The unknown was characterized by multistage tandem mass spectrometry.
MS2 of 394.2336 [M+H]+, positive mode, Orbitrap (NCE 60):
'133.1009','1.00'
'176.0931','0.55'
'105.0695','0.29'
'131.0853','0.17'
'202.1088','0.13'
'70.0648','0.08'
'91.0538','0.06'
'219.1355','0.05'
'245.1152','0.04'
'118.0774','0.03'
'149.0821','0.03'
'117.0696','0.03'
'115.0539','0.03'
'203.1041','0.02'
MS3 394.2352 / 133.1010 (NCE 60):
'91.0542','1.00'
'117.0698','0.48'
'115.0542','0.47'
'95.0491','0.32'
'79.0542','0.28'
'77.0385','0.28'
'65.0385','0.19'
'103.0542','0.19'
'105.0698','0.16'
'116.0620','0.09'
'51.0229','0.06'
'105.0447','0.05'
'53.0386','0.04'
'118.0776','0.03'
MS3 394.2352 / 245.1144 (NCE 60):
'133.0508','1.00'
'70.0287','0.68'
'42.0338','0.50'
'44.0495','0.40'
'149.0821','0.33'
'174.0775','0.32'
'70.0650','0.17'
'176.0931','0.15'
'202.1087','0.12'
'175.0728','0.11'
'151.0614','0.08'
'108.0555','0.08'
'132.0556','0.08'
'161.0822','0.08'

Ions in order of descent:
C21H28N7O+, minus C11H15N7O gives C10H13+
C21H28N7O+, minus C10H15N gives C11H13N6O+
Formula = C21H27N7O
Name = N-[1-(3,5-dimethylphenyl)ethyl]-4-{1-methyl-1H-pyrazolo[3,4-d]pyrimidin-4-yl}piperazine-1-carboxamide
Smiles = Cc1cc(C)cc(C(C)NC(=O)N2CCN(c3ncnc4c3cnn4C)CC2)c1
